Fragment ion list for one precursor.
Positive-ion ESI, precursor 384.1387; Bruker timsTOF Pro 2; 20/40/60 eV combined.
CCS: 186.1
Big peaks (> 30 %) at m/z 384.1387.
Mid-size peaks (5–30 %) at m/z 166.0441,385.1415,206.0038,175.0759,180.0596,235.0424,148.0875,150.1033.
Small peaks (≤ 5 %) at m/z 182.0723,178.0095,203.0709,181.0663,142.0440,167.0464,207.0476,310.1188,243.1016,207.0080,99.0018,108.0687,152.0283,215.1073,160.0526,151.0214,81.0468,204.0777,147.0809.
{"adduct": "[M+H]+", "formula": "C20H21N3O3S", "smiles": "CCc1cc2c(CSc3nnc(C4CC4)n3C3CC3)cc(=O)oc2cc1O"}
